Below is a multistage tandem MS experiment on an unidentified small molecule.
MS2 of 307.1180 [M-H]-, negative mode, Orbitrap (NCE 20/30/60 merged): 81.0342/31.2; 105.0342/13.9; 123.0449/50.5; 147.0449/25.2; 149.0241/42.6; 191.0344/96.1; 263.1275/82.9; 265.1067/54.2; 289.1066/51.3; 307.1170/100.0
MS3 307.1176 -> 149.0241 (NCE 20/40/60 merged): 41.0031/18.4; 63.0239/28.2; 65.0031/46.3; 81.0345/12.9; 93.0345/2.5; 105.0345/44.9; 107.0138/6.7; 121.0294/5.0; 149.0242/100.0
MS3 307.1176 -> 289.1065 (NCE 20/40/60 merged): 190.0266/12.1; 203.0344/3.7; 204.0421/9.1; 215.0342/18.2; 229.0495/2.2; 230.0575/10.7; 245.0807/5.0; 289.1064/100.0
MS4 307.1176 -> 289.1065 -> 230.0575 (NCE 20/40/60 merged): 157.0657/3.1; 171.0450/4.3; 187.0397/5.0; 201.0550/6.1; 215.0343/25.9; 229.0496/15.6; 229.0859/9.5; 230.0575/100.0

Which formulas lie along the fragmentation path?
C16H19O6- -(H2O)-> C16H17O5-
formula: C16H20O6
np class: Polyketides; Macrolides
smiles: c1c(O)cc(O)c2c1CC(=O)OC(C)CCCC(O)CC2=O
main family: Pleosporaceae
